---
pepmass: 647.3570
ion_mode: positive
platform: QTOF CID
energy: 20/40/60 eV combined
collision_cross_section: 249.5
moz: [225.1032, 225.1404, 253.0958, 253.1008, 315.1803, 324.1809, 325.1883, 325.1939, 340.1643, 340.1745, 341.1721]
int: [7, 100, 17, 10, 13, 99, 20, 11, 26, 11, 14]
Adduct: [2M+H]+
Formula: C18H21N5O
Fragments: 324.1809 C18H22N5O+; 225.1404 C15H17N2+
Groups: tertiary amine; nitrile; benzene ring; pyrrolidine
Smiles: Cn1c(C2C(C3CC3)CCN2Cc2ccc(C#N)cc2)n[nH]c1=O
